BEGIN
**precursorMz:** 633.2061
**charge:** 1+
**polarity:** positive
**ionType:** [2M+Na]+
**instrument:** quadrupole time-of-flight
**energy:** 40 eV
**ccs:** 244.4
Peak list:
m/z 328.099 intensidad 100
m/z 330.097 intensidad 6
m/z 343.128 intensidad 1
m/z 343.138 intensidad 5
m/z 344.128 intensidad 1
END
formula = C16H19NO3S
precursor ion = C32H38N2NaO6S2+
